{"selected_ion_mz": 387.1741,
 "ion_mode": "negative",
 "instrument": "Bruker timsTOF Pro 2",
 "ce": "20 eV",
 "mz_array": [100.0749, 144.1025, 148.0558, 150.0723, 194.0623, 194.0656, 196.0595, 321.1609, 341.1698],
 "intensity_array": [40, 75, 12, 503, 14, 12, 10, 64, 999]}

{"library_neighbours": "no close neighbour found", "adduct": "[M+HCOO]-", "formula": "C17H24F2N2O3", "precursor_ion": "C18H25F2N2O5-", "groups": "alcohol, urea, benzene ring, morpholine, aryl fluoride", "smiles": "CC(O)CC1COCCN1C(=O)NCC(C)c1ccc(F)cc1F"}
